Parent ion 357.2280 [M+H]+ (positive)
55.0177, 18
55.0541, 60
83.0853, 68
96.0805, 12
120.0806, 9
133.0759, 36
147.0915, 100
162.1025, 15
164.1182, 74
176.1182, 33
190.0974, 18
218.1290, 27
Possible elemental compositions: C20H28N4O2 (-1.4 ppm), C17H34F2O3S (+3.0 ppm), C14H34Cl2N6 (-4.1 ppm), C14H33ClN4O4 (+4.7 ppm); 19 CHNOPSFCl formulas within 5 ppm. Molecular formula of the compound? C20H28N4O2. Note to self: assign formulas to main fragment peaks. 164.1182 C9H14N3+; 147.0915 C9H11N2+; 83.0853 C6H11+. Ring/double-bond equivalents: 9. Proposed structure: O=C(C1CN(C(=O)C2CCCCC2)C1)N1CCC(c2ccncn2)CC1. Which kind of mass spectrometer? Orbitrap ID-X. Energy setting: NCE 60.
